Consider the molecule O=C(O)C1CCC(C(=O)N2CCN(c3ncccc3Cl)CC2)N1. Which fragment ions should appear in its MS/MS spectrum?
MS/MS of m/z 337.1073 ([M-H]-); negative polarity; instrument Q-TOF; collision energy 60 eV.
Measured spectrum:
84.011(5) | 91.031(100) | 92.050(6) | 93.047(5) | 96.042(4) | 96.046(13) | 109.040(3) | 111.055(3)
112.003(6) | 117.046(4) | 119.060(5) | 127.007(66) | 132.058(4) | 139.085(5) | 153.021(3) | 170.050(3)
196.063(4) | 197.068(4)
